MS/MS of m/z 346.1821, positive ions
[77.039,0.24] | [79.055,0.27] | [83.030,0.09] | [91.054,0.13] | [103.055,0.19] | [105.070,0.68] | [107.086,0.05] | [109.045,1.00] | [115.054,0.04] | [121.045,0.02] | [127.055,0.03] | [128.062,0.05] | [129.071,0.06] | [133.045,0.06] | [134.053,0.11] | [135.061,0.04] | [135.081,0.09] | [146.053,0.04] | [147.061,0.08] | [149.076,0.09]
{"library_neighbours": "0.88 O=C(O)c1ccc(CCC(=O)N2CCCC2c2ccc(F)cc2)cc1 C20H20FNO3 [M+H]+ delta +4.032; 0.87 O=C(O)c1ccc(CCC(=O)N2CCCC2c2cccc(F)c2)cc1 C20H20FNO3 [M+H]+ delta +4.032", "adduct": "[M+H]+", "formula": "C20H24FNO3", "fragments": "109.045 C7H6F+; 105.070 C8H9+; 103.055 C8H7+; 79.055 C6H7+; 77.039 C6H5+", "rdbe": "9", "name": "2-(3,5-dimethylphenoxy)-N-{2-[(4-fluorophenyl)methyl]-3-hydroxypropyl}acetamide", "smiles": "Cc1cc(C)cc(OCC(=O)NCC(CO)Cc2ccc(F)cc2)c1", "instrument": "Bruker timsTOF Pro 2", "collision_energy": "60 eV", "ccs": "183.8"}
